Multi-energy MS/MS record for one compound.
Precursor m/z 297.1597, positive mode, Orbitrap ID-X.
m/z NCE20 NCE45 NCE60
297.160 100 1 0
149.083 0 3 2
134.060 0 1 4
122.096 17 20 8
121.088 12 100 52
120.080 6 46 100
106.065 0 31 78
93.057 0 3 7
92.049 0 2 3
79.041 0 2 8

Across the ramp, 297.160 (C18H21N2O2+) is the base peak at the low end and 120.080 (C8H10N+) at the high end.
What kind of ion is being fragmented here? [M+H]+. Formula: C18H20N2O2. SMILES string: COc1ccc2c(c1)CCN2C(=O)C(C)(C)c1cccnc1.
